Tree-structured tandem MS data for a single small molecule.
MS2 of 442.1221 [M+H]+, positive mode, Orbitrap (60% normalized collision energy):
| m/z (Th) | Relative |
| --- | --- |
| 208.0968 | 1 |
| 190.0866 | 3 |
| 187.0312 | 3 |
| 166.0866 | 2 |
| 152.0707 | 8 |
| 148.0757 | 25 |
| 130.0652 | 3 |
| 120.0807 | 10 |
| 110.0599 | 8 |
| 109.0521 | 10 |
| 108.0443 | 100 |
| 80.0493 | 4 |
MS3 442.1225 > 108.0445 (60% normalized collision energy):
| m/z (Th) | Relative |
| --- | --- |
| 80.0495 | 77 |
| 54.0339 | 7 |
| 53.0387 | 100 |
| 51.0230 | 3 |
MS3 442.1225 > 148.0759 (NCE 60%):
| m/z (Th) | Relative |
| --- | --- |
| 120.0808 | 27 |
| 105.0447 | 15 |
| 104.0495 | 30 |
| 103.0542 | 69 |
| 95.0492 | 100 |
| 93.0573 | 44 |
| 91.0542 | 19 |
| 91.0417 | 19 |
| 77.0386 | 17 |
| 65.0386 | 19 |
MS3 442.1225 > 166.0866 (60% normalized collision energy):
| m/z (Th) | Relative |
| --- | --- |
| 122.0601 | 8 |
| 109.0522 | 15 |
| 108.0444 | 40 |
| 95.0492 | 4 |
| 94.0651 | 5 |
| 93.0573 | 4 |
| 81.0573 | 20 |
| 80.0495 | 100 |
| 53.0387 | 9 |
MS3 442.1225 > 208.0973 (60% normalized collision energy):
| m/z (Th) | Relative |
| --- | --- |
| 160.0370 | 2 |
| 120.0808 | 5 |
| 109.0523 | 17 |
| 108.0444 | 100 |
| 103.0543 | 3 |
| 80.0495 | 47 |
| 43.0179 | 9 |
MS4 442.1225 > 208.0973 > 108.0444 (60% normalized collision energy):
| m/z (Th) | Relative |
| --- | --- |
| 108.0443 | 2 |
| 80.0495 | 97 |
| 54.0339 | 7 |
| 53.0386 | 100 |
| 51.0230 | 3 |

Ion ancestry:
C19H19F3N3O6+ -(C13H13F3N2O5)-> C6H6NO+
C19H19F3N3O6+ -(C10H9F3N2O5)-> C9H10NO+
C19H19F3N3O6+ -(C10H7F3N2O4)-> C9H12NO2+
C19H19F3N3O6+ -(C8H5F3N2O3)-> C11H14NO3+ -(C5H8O2)-> C6H6NO+
1. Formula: C19H18F3N3O6
2. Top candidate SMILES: CC(=O)Nc1ccc(OCC(C)(O)C(=O)Nc2ccc([N+](=O)[O-])c(C(F)(F)F)c2)cc1
3. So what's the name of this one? Andarine
